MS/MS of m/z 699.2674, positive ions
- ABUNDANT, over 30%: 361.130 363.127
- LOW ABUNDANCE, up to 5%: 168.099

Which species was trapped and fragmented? [2M+Na]+. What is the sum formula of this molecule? C17H23ClN2O3. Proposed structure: O=C(NC1CCc2c(Cl)cccc21)N1CCCC(OCCO)C1. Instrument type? Bruker timsTOF Pro 2. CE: stepped 20/40/60 eV. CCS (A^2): 250.8.
